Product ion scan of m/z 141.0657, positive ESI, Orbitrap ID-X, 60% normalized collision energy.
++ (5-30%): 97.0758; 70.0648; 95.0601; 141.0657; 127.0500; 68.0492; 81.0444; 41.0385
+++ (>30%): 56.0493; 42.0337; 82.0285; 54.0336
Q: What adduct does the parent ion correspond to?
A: [M+H]+
Q: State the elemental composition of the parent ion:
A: C6H9N2O2+
Q: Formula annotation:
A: C6H8N2O2
Q: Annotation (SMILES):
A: Cc1ncn(C)c1C(=O)O
